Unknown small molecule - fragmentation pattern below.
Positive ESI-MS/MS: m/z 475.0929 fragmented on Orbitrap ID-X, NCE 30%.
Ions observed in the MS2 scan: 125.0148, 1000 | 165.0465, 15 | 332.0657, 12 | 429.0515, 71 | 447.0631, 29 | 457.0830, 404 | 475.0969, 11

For [M+H]+ the neutral molecule weighs 475.0929 - 1.0073 = 474.0856.
5 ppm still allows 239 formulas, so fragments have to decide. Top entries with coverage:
C22H28Cl2O3S2 -0.1 ppm, 100%
C21H19F4O6P +0.2 ppm, 100%
C22H19ClF4O5 -0.2 ppm, 100%
C22H20Cl2N4O4 -1.1 ppm, 99%
The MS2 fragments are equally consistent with C22H20Cl2N4O4 and with C22H28Cl2O3S2; C22H20Cl2N4O4 is the formula (-1.1 ppm, RDBE 14).
MS2 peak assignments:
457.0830 C22H19Cl2N4O3+, loss of water (H2O)
429.0515 C20H15Cl2N4O3+, loss of C2H6O
125.0148 C7H6Cl+, loss of C15H15ClN4O4; chlorobenzyl
Cleavage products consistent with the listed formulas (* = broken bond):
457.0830 *CCCn1c(=O)c2c(nc(Oc3cccc(Cl)c3)n2Cc2ccc(Cl)cc2)n(C)c1=O
429.0515 *Cn1c(=O)c2c(nc(Oc3cccc(Cl)c3)n2Cc2ccc(Cl)cc2)n(C)c1=O
125.0148 *Cc1ccc(Cl)cc1
Pretty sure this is Cn1c(=O)n(CCCO)c(=O)c2c1nc(Oc1cccc(Cl)c1)n2Cc1ccc(Cl)cc1 - formula checks out as C22H20Cl2N4O4.
Class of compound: Organoheterocyclic compounds > Imidazopyrimidines > Purines and purine derivatives
